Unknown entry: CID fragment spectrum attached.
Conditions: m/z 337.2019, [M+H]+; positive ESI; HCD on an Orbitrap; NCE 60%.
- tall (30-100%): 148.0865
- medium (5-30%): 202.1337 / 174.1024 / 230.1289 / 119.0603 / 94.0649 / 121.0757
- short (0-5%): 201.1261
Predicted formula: C20H24N4O. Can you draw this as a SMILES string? Cc1cccc(NC(=O)C2CCN(c3ccc(C4CC4)nn3)CC2)c1.
